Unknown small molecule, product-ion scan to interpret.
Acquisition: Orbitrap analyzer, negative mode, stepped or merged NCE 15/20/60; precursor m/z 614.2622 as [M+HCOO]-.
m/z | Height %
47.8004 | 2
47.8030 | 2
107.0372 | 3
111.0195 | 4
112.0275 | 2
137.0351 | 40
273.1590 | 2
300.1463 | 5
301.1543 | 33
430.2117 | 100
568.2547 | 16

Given [M+HCOO]-, one obtains M = 614.2622 - 44.9982 = 569.2640 Da.
Mass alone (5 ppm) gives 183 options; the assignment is C32H35N5O5, error +0.3 ppm, RDBE 18.
Fragments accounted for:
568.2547 C32H34N5O5-, loss of formic acid from the adduct (CH2O2)
430.2117 C26H28N3O3-, loss of C7H8N2O4
301.1543 C17H21N2O3-, loss of C16H15N3O4
137.0351 C6H5N2O2-, loss of C27H31N3O5
Portions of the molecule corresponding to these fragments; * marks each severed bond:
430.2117 *C(=O)NC(Cc1c[nH]c2ccccc12)C(=O)NCC1(c2ccc(OC)cc2)CCCCC1
301.1543 *C(=O)NC(*)C(=O)NCC1(c2ccc(OC)cc2)CCCCC1
137.0351 *Nc1ccc([N+](=O)[O-])cc1
Identity: ML-18, C32H35N5O5, structure COc1ccc(C2(CNC(=O)C(Cc3c[nH]c4ccccc34)NC(=O)Nc3ccc([N+](=O)[O-])cc3)CCCCC2)cc1.
